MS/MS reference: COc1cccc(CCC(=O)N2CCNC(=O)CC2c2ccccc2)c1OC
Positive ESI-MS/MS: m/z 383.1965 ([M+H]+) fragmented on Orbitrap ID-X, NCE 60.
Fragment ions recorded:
136.052	100
131.049	84
103.054	63
174.091	43
86.060	33
151.075	22
150.067	16
165.091	13
44.049	8
91.054	6
106.065	5
135.044	5
105.070	5
173.107	4
121.065	4
95.049	4
87.055	3
203.117	3
123.080	3
84.068	3
